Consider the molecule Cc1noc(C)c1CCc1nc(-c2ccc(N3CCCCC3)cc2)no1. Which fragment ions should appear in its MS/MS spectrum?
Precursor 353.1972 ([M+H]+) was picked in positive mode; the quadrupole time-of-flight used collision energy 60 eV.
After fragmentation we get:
Strong, > 30 %: [131.061 [C8H7N2+]	146.072 [C8H8N3+]	147.056 [C8H7N2O+]	187.124]
Medium, 5–30 %: [68.050 [C4H6N+]	104.050 [C7H6N+]	110.061 [C6H8NO+]	133.066	145.075 [C9H9N2+]	158.073 [C9H8N3+]	159.079	160.113 [C11H14N+]	187.075	203.118	243.137]
Weak, ≤ 5 %: [90.034 [C6H4N+]	92.051 [C6H6N+]	105.058 [C7H7N+]	117.058 [C8H7N+]]
CCS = 195.8
